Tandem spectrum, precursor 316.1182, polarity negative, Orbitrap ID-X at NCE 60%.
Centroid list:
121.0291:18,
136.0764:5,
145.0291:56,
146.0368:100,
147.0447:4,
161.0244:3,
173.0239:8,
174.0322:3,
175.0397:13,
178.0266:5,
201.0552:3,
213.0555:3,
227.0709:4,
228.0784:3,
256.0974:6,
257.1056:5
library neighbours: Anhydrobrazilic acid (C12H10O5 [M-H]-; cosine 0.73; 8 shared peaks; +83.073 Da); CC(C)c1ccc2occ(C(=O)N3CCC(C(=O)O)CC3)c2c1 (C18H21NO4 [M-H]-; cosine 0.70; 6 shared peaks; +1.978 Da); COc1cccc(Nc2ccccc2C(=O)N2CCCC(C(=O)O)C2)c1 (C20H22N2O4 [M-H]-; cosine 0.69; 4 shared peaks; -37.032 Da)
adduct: [M-H]-
neutral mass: 317.1263
formula: C17H19NO5
fragments: 146.0368 C9H6O2-, 145.0291 C9H5O2-, 121.0291 C7H5O2-
smiles: COc1ccc2c(c1)C=C(C(=O)N1CCC(C(=O)O)CC1)CO2
